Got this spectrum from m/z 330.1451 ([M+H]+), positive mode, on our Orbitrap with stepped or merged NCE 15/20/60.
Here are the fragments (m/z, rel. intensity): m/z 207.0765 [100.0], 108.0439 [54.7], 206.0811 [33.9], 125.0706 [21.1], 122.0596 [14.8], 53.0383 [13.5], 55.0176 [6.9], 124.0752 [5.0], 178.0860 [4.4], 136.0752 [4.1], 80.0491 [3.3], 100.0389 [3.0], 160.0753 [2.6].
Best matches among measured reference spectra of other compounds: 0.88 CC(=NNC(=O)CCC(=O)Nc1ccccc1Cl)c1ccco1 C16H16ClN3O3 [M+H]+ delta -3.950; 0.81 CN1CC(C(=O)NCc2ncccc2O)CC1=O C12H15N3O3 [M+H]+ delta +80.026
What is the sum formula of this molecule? C17H19N3O4
Main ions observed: 207.0765 C10H11N2O3+; 206.0811 C11H12NO3+; 125.0706 C6H9N2O+; 124.0752 C7H10NO+; 122.0596 C7H8NO+; 108.0439 C6H6NO+; 55.0176 C3H3O+; 53.0383 C4H5+
Seeing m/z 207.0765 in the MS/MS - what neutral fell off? C7H9NO
Assigned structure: COc1ccc(NC(=O)CCC(=O)NN=Cc2ccc(C)o2)cc1
